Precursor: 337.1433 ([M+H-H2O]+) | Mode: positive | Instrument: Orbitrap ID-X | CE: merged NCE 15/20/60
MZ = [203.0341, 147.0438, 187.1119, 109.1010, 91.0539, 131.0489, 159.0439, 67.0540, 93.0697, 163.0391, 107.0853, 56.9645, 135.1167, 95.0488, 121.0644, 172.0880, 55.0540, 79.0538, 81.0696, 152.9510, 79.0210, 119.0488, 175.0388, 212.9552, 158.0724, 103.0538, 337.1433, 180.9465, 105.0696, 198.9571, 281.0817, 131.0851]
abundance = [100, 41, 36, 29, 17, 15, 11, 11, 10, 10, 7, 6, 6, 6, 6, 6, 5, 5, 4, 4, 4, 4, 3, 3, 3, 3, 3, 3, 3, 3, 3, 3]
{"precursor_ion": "C21H21O4+", "formula": "C21H22O5", "class": "Lipids and lipid-like molecules > Prenol lipids > Terpene lactones", "name": "Notopterol", "smiles": "CC(=CCOc1c2ccoc2cc2oc(=O)ccc12)CC(O)C=C(C)C", "main_genus": "Hansenia"}
